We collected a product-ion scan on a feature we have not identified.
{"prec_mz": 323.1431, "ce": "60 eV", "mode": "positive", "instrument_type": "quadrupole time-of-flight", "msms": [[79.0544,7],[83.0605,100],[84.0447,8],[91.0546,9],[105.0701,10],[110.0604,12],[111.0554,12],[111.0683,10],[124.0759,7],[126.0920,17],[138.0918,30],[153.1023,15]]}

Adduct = [M+H]+
Formula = C16H22N2O3S
Smiles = CCc1ccccc1S(=O)(=O)NCc1oc(C(C)C)nc1C
